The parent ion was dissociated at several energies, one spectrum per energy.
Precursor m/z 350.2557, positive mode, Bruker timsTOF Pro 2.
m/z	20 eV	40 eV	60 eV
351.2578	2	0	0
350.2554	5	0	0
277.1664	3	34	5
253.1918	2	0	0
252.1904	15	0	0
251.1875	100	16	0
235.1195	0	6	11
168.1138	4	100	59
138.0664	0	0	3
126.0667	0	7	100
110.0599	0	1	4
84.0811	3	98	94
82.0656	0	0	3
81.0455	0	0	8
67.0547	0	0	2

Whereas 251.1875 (C13H23N4O+) is the most intense fragment under gentle conditions, 126.0667 (C5H8N3O+) prevails under harsh ones.
1. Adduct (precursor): [M+H]+
2. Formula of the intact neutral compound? C18H31N5O2
3. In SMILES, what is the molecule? CC(C)N(C)c1cnn(C2CCCN(C(=O)NC(C)(C)C)C2)c(=O)c1
